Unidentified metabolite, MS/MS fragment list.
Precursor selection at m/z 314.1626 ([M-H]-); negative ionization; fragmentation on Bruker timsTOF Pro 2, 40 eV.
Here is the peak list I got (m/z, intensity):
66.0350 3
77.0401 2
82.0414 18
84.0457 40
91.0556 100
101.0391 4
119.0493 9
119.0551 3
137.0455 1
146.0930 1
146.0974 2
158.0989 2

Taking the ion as [M-H]-, the neutral mass is 314.1626 + 1.0073 = 315.1699 Da.
How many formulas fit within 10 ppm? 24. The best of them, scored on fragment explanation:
C16H21N5O2 +1.1 ppm, 98%
C13H22FN5O3 -2.5 ppm, 98%
C14H26N3O3P -4.1 ppm, 97%
C13H25N5O2S -9.6 ppm, 98%
Candidate C16H21N5O2 preferred (+1.1 ppm, RDBE 9); candidates such as C13H22FN5O3 achieve the same coverage only with more heteroatom kinds.
Given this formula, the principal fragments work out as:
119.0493 C8H7O-, loss of C8H13N5O
101.0391 C8H5-, loss of C8H15N5O2
91.0556 C7H7-, loss of C9H13N5O2
84.0457 C4H6NO-, loss of C12H14N4O
82.0414 C3H4N3-, loss of C13H16N2O2
Structure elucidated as Cn1ncnc1CNC(=O)N1CCOC(Cc2ccccc2)C1; its formula is C16H21N5O2.
